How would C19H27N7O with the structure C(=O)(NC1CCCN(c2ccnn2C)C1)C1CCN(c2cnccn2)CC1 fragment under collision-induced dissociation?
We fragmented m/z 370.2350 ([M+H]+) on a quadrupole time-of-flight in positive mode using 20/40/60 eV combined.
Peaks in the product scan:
≤ 5 %: [172.0875 [C10H10N3+]	181.1455 [C9H17N4+]]
5–30 %: [108.0564 [C5H6N3+]	134.0718 [C7H8N3+]	162.1034 [C9H12N3+]	164.1189 [C9H14N3+]	190.0983 [C10H12N3O+]]
> 30 %: [370.2358 [C19H28N7O+]]
Collision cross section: 179.3
